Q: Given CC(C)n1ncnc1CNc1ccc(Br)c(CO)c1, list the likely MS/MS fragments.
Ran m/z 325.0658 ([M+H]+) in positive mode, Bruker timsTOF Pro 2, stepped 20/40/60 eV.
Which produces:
       m/z Height (%)
=====================
    70.041         19
    82.041          7
   105.058          5
   112.088         23
   159.079          5
   166.950          6
   168.966          7
   183.976          7
   185.083         46
   186.090         41
   195.976         13
   200.979          5
   213.987         56
   265.009         45
   307.056        100
   325.066         35
Collision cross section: 166.5
